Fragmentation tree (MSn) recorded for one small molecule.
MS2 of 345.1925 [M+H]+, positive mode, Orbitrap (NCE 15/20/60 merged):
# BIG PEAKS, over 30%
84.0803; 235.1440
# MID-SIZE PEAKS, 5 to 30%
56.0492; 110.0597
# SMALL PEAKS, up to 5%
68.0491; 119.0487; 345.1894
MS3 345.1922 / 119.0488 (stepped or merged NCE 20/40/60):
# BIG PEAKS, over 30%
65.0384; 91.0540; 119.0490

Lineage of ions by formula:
C18H25N4O3+, minus C10H18N4O2 gives C8H7O+
Question: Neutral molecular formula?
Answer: C18H24N4O3
Question: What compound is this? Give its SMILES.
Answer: Cc1ccc(OC2CCCN(C(=O)CCc3c(C)noc3C)C2)nn1
